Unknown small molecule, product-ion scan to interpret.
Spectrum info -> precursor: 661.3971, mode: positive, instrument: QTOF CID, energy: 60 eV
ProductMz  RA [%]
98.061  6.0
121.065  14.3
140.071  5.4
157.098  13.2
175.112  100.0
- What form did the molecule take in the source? [2M+H]+
- What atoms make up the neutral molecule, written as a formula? C19H26N2O3
- Can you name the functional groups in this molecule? amide; lactam; methoxy; benzene ring
- Output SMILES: COc1ccc(C2(NC(=O)CC3CCCC(=O)N3)CCCC2)cc1
